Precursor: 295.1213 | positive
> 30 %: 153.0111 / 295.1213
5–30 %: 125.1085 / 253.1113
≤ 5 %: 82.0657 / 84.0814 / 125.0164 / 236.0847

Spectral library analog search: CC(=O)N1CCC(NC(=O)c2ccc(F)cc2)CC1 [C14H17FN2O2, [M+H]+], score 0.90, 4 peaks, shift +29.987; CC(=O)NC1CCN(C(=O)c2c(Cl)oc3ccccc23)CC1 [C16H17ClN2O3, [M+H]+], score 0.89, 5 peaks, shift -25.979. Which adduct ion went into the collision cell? [M+H]+. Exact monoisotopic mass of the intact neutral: 294.1135. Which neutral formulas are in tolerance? C15H19ClN2O2 (+1.8 ppm), C13H18N4O2S (-3.5 ppm), C10H19ClF4N2O (+6.2 ppm), C16H22OS2 (+9.6 ppm); 33 CHNOPSFCl formulas within 10 ppm. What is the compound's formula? C15H19ClN2O2. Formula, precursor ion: C15H20ClN2O2+. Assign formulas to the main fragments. 253.1113 C13H18ClN2O+, 153.0111 C8H6ClO+, 125.1085 C7H13N2+. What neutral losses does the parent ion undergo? C2H2O (ketene) to 253.1113. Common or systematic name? N-{[1-(2-chloro-4-methylbenzoyl)pyrrolidin-3-yl]methyl}acetamide. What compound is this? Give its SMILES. CC(=O)NCC1CCN(C(=O)c2ccc(C)cc2Cl)C1. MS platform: Bruker timsTOF Pro 2. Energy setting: 20 eV. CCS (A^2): 163.7.
